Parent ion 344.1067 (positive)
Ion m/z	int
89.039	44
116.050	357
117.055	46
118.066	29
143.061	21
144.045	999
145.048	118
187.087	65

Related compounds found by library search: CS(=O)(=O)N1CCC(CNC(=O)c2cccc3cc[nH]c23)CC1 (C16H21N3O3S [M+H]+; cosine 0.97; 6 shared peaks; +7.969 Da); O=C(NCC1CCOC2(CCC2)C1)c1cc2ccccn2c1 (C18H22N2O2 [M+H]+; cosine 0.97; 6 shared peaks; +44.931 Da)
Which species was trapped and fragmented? [M+H]+
Proposed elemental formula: C17H17N3O3S
Fragment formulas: 187.087 C11H11N2O+, 144.045 C9H6NO+, 116.050 C8H6N+
Putative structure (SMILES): O=C(NCCS(=O)(=O)Nc1ccccc1)c1cc2ccccn2c1
MS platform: Bruker timsTOF Pro 2
Which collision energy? 40 eV
CCS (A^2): 183.6
